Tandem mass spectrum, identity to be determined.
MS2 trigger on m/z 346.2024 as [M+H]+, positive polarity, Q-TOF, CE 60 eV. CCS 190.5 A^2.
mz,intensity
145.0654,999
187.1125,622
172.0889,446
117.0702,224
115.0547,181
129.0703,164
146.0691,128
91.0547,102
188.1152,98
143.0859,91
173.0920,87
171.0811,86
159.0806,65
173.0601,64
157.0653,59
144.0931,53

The [M+H]+ assignment implies a neutral mass of 346.2024 - 1.0073 = 345.1951 Da.
Q: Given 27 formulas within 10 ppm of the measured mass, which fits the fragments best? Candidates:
C20H27NO4 +3.2 ppm, 89%
C18H24FN5O -4.0 ppm, 89%
C20H28ClN3 -5.9 ppm, 86%
Result: C20H27NO4 (+3.2 ppm, RDBE 8). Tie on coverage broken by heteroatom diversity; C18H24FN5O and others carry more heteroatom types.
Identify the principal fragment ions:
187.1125 C13H15O+, loss of C7H13NO3
172.0889 C12H12O+, loss of C8H16NO3
145.0654 C10H9O+, loss of C10H19NO3
117.0702 C9H9+, loss of C11H19NO4
115.0547 C9H7+, loss of C11H21NO4
Q: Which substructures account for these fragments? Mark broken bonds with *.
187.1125 *Cc1coc2cc(C)c(C(C)C)cc12
172.0889 *c1coc2cc(C)c(C(C)C)cc12
145.0654 *Cc1coc2cc(C)c(*)cc12
Answer: C20H27NO4, Cc1cc2occ(CC(=O)NCCC(=O)OC(C)C)c2cc1C(C)C
